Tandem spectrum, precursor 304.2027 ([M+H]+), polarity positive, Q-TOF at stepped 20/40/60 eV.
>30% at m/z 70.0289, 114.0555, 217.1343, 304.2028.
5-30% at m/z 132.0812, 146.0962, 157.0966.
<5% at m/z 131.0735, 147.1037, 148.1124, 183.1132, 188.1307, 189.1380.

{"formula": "C17H25N3O2", "smiles": "Cc1cc(C)cc(N2CCN(C(=O)N3CCOCC3)CC2)c1"}
